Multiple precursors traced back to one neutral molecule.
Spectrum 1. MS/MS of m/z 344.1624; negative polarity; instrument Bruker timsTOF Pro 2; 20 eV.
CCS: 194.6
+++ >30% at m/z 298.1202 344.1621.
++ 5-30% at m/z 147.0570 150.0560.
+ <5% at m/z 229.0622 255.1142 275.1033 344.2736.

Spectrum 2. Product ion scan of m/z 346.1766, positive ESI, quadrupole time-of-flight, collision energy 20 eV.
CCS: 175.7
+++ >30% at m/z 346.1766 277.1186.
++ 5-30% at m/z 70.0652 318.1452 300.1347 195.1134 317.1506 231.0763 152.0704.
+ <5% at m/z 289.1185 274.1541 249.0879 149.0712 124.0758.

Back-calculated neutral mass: 345.1697 from 344.1624 as [M-H]-, 345.1693 from 346.1766 as [M+H]+.
Formula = C18H23N3O4
Fragments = from the [M+H]+ precursor, 318.1452 C16H20N3O4+, 300.1347 C16H18N3O3+, 277.1186 C14H17N2O4+, 195.1134 C10H15N2O2+, 70.0652 C4H8N+
Smiles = CCOC(=O)Nc1cccc(NC(=O)C2CC(=O)N(C3CC3)C2)c1C
